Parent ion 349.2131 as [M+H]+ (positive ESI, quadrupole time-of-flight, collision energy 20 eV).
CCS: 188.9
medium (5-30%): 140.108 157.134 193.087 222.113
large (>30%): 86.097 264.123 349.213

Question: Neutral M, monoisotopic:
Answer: 348.2049
Question: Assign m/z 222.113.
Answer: C12H16NO3+
Question: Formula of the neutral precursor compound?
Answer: C19H28N2O4
Question: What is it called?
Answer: 3-(2-methoxy-4-methylphenoxy)-N-[3-oxo-3-(piperidin-1-yl)propyl]propanamide
Question: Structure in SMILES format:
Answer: COc1cc(C)ccc1OCCC(=O)NCCC(=O)N1CCCCC1
